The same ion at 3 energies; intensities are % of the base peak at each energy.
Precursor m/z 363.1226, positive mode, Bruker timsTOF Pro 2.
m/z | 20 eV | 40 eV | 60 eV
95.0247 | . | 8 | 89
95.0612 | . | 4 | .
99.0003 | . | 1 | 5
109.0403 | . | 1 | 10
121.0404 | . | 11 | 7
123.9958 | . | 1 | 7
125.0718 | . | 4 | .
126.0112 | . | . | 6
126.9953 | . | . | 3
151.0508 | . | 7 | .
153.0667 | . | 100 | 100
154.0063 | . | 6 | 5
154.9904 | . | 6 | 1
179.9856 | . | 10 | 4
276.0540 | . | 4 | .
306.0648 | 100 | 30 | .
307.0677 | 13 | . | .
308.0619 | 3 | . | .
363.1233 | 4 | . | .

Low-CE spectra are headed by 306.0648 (C14H13ClN3O3+); high-CE spectra are headed by 153.0667 (C7H9N2O2+).
Adduct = [M+H]+
Fragments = 306.0648 C14H13ClN3O3+, 153.0667 C7H9N2O2+, 121.0404 C6H5N2O+, 95.0247 C4H3N2O+
Formula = C17H19ClN4O3
Smiles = COCCn1cc(C(=O)Nc2ccc(Cl)c(C(=O)NC3CC3)c2)cn1
